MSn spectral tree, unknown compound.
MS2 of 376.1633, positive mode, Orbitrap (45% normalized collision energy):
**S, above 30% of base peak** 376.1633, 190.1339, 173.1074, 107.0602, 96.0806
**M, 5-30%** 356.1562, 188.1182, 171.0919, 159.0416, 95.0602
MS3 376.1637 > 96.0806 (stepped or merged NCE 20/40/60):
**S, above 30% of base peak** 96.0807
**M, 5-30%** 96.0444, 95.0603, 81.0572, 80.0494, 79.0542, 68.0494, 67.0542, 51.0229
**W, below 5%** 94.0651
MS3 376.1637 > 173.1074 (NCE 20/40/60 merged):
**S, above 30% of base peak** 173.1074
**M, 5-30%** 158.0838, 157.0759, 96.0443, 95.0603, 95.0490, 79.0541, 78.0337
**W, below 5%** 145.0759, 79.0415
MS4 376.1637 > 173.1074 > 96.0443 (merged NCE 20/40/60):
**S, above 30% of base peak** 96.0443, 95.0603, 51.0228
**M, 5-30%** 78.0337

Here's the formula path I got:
C20H21F3N3O+ -(C14H11F3N2O)-> C6H10N+
C20H21F3N3O+ -(C9H8F3NO)-> C11H13N2+
ADDUCT: [M+H]+
FORMULA: C20H20F3N3O
SMILES: FC(F)(F)c1cccc(CC(=O)N2CCC3CN(c4ccccn4)CC32)c1
NAME: 1-[5-(pyridin-2-yl)-octahydropyrrolo[3,4-b]pyrrol-1-yl]-2-[3-(trifluoromethyl)phenyl]ethan-1-one
